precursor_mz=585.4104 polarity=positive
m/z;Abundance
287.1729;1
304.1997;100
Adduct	[2M+Na]+
Neutral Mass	281.2103
Formula	C15H27N3O2
Fragments	304.1997 C15H27N3NaO2+
Instrument	Bruker timsTOF Pro 2
Collision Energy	60 eV
Ccs	238.8
